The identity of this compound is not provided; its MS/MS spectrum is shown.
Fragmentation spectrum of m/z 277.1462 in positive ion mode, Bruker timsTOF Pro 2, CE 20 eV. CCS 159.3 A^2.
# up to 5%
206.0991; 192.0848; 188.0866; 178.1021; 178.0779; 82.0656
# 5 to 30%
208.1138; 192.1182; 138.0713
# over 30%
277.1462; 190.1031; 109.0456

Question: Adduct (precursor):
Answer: [M+H]+
Question: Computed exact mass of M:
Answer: 276.1386
Question: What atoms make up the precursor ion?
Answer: C14H18FN4O+
Question: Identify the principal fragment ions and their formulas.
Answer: 208.1138 C12H15FNO+, 192.1182 C12H15FN+, 190.1031 C12H13FN+, 138.0713 C8H9FN+, 109.0456 C7H6F+
Question: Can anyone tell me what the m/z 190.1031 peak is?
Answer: C12H13FN+
Question: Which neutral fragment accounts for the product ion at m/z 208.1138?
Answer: C2H3N3
Question: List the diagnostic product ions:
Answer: 109.0456 = fluorobenzyl
Question: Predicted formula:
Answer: C14H17FN4O
Question: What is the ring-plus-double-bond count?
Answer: 8
Question: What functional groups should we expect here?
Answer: alcohol, tertiary amine, benzene ring, pyrrolidine, aryl fluoride
Question: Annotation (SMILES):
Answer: OC1(Cn2ccnn2)CCN(Cc2cccc(F)c2)C1
